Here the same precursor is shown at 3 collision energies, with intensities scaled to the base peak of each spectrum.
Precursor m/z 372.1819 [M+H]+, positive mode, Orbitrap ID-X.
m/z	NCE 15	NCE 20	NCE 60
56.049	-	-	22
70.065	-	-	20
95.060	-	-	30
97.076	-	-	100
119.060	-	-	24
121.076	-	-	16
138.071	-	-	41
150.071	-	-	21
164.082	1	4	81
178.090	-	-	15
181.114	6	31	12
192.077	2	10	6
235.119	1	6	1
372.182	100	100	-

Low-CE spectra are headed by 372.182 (C19H23FN5O2+); high-CE spectra are headed by 97.076 (C5H9N2+).
1. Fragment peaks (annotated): 192.077 C9H10N3O2+, 181.114 C10H14FN2+, 178.090 C10H11FN2+, 164.082 C8H10N3O+, 150.071 C9H9FN+, 138.071 C8H9FN+, 121.076 C7H9N2+, 119.060 C7H7N2+
2. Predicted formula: C19H22FN5O2
3. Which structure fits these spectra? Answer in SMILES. c1cccc(F)c1N1CCN(C(=O)Cn2cc3c(n2)CCCNC3=O)CC1
